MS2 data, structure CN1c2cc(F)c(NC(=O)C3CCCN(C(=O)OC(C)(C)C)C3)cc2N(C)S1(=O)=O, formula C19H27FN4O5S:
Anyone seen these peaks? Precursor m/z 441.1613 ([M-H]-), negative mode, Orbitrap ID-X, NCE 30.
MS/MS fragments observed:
41.9980:37 73.0652:26 228.1134:22 255.1243:91 257.1398:61 277.1460:365 281.1035:41 283.1190:491 299.1139:65 355.1768:114 357.1921:41 377.1985:999
